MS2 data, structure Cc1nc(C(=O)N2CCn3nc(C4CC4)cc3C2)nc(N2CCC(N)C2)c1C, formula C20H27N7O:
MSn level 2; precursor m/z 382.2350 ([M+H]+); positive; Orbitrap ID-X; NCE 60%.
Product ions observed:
Product m/z:
70.065,81.045,109.076,121.076,122.071,133.076,136.087,163.098,174.103,176.106,191.129
Relative:
9,6,6,10,5,2,8,100,7,2,19
